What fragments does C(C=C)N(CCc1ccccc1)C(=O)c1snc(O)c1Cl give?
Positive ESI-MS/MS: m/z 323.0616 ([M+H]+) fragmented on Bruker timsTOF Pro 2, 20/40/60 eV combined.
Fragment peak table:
intense [>30%] at m/z 105.071.
moderate [5-30%] at m/z 161.942,323.062,77.039,79.055,103.055,145.102.
faint [<5%] at m/z 117.071,91.055,90.941,162.129.
Ion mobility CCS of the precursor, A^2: 166.6
